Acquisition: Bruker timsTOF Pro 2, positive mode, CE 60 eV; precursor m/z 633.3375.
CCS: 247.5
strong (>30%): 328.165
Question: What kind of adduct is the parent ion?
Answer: [2M+Na]+
Question: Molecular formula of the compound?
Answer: C16H23N3O3
